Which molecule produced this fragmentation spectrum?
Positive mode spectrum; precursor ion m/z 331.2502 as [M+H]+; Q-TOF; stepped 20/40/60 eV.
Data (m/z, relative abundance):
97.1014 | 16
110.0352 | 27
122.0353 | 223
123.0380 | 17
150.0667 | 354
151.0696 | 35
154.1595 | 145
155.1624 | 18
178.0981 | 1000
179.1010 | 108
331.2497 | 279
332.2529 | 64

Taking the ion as [M+H]+, the neutral mass is 331.2502 - 1.0073 = 330.2429 Da.
Against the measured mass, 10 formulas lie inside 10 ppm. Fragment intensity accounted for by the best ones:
C16H31FN4O2 -0.5 ppm, 8%
C19H30N4O +2.9 ppm, 88%
C12H27FN10 +7.6 ppm, 8%
The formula C19H30N4O best accounts for the observed fragments, at +2.9 ppm and RDBE 7.
Sub-formulas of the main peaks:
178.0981 C9H12N3O+, loss of C10H19N
154.1595 C10H20N+, loss of C9H11N3O
150.0667 C7H8N3O+, loss of C12H23N
The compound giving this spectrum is 1-(cyclohexylmethyl)-1-cyclopropyl-3-(5-cyclopropyl-1-ethyl-1H-pyrazol-3-yl)urea, C19H30N4O, SMILES c1c(NC(=O)N(CC2CCCCC2)C2CC2)nn(CC)c1C1CC1.
